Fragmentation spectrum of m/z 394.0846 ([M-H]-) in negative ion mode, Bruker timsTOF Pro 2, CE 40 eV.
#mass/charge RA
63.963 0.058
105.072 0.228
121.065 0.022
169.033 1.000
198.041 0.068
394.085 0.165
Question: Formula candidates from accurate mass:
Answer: C18H16F3N3O2S (+0.9 ppm), C16H19ClN5O3P (+1.2 ppm), C12H18FN5O7S (+2.0 ppm), C11H13F4N9OS (+4.8 ppm), C24H14FN3S (+6.7 ppm); 175 CHNOPSFCl formulas within 10 ppm
Question: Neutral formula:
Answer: C18H16F3N3O2S
Question: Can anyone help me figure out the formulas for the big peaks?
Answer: 169.033 C8H9O2S-; 63.963 O2S-
Question: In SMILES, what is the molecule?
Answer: c1ccccc1-n1ncc(NS(=O)(=O)c2cc(C)ccc2C)c1C(F)(F)F
Question: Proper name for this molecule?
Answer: 2,5-dimethyl-N-[1-phenyl-5-(trifluoromethyl)-1H-pyrazol-4-yl]benzene-1-sulfonamide
